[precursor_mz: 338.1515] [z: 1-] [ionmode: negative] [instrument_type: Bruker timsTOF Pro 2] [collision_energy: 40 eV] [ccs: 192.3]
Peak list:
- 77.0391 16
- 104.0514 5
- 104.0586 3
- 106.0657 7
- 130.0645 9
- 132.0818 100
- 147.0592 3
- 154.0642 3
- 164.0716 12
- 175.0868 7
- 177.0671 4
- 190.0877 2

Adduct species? [M-H]-
Monoisotopic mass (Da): 339.1583
What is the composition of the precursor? C19H20N3O3-
Which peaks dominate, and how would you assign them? 177.0671 C9H9N2O2-; 175.0868 C10H11N2O-; 164.0716 C9H10NO2-; 132.0818 C9H10N-; 130.0645 C9H8N-; 106.0657 C7H8N-; 104.0514 C7H6N-; 77.0391 C6H5-
Give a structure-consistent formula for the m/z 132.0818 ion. C9H10N-
Which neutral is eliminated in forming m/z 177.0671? C10H11NO
Give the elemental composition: C19H21N3O3
Equivalents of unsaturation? 11
Which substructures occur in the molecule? amide, lactam, benzene ring, pyridine, morpholine
What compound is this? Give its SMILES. c1cc(C)ncc1CNC(=O)C1COCC(=O)N1Cc1ccccc1
Can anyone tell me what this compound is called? 4-benzyl-N-[(6-methylpyridin-3-yl)methyl]-5-oxomorpholine-3-carboxamide
